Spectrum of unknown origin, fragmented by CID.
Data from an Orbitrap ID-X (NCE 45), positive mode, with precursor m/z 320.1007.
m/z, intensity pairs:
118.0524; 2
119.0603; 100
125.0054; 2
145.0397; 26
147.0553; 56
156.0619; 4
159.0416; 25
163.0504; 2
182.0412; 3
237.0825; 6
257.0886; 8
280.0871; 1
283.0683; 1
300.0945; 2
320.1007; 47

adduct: [M+H]+
formula: C16H12F3N3O
smiles: O=C(NCc1cccc(C(F)(F)F)c1)c1c[nH]c2ncccc12
name: N-{[3-(TRIFLUOROMETHYL)PHENYL]METHYL}-1H-PYRROLO[2,3-B]PYRIDINE-3-CARBOXAMIDE
